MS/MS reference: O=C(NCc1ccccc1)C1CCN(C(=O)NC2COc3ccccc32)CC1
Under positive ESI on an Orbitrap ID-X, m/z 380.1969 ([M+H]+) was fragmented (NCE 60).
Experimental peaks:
- above 30% of base peak: 84.0805; 91.0539; 112.0754
- 5-30%: 56.0493; 119.0488
- below 5%: 55.0540; 67.0540; 94.0648; 202.1225
